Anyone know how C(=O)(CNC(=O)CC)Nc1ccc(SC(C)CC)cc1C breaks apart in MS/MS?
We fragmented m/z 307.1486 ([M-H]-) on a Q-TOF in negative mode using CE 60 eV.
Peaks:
> mz=120.9990 I=8
> mz=136.0230 I=62 ion=C7H6NS-
> mz=164.0179 I=100 ion=C8H6NOS-
Collision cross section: 185.0
